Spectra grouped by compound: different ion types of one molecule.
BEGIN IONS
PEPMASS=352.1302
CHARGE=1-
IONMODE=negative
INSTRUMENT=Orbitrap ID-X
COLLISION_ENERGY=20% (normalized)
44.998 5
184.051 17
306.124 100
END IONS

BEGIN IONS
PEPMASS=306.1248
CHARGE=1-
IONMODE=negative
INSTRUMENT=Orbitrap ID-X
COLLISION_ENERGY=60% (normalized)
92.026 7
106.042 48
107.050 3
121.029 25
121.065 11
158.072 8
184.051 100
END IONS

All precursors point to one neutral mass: 307.1320 from 352.1302 as [M+HCOO]-, 307.1321 from 306.1248 as [M-H]-.
Anyone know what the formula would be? C18H17N3O2. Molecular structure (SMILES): COc1cccc(CC(=O)Nc2ccc(-c3ccn[nH]3)cc2)c1.
